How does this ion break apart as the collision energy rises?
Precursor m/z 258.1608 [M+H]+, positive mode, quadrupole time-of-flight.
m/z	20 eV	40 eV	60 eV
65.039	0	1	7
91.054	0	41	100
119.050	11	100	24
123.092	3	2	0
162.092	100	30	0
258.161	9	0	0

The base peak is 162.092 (C10H12NO+) when the collision energy is low and 91.054 (C7H7+) when it is high.
1. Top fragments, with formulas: 162.092 C10H12NO+; 119.050 C8H7O+; 91.054 C7H7+
2. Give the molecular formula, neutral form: C15H19N3O
3. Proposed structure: Cc1ccc(C(=O)NCCn2nc(C)cc2C)cc1
